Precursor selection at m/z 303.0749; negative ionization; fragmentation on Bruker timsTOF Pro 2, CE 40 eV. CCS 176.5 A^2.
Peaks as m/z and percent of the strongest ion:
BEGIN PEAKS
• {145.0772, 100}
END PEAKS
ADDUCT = [M-H]-
FORMULA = C14H16N4S2
PRECURSOR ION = C14H15N4S2-
NAME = 4-({5-[(2,3-dimethylphenyl)amino]-1,3,4-thiadiazol-2-yl}sulfanyl)butanenitrile
SMILES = S(CCCC#N)c1nnc(Nc2cccc(C)c2C)s1
